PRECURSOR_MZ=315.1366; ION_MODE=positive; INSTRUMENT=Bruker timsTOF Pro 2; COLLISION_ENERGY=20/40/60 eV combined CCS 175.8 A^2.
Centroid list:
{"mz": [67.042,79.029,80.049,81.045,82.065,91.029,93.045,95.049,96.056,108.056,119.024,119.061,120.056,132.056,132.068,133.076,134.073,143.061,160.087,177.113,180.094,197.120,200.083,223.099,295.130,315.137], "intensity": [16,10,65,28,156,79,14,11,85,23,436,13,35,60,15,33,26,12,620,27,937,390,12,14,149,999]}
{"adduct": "[M+H]+", "formula": "C15H15FN6O", "smiles": "N#Cc1cc(C(=O)NCC2CC(F)CN2c2cccnn2)c[nH]1"}
